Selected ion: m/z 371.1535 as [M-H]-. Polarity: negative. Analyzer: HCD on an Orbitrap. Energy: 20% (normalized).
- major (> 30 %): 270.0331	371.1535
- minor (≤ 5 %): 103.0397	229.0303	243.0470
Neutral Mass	372.1620
Formula	C19H24N4O2S
Fragments	270.0331 C13H8N3O2S-
Smiles	CC(C)N(C(=O)CSc1ccc(NC(=O)c2ccccc2)nn1)C(C)C
